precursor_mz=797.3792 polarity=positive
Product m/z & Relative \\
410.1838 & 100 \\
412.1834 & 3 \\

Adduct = [2M+Na]+
Neutral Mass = 387.1947
Formula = C24H25N3O2
Instrument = Bruker timsTOF Pro 2
Collision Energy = 20 eV
Ccs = 284.7
